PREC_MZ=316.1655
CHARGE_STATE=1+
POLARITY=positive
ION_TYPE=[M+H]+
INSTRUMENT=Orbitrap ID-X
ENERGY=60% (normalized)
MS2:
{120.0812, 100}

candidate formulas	C17H21N3O3 (-0.2 ppm), C10H27ClN5O2P (-2.7 ppm), C12H24F3N3OS (-3.2 ppm), C11H27Cl2N5O (-3.3 ppm), C12H21F4N3O2 (+3.9 ppm); 16 CHNOPSFCl formulas within 5 ppm
formula	C17H21N3O3
fragments	120.0812 C8H10N+
smiles	Cc1cnccc1CCNC(=O)N1CCOC(c2ccco2)C1
